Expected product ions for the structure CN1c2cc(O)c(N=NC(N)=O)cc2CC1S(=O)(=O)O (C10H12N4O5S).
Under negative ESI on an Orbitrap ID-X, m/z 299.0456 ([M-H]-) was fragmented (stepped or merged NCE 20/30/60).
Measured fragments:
79.9567 18 O3S-
80.9646 100 HO3S-
131.0369 9
146.0606 15 C9H8NO-
174.0666 7 C9H8N3O-
256.0387 45 C9H10N3O4S-
282.0177 11 C10H8N3O5S-
299.0441 29 C10H11N4O5S-
